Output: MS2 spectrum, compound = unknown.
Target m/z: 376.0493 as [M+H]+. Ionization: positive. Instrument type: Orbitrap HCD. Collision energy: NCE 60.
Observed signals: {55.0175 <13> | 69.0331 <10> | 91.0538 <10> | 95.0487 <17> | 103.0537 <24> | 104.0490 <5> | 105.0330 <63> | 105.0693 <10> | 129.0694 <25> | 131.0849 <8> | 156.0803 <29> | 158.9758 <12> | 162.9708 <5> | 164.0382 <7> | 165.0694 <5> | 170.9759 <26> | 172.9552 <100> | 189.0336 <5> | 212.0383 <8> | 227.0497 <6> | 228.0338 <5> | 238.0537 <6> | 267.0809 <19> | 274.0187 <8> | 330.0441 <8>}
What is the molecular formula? C19H15Cl2NO3. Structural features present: carboxylic acid; benzene ring; aryl chloride. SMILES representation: O=C(O)CCCc1nc(-c2ccc(Cl)c(Cl)c2)c(-c2ccccc2)o1.
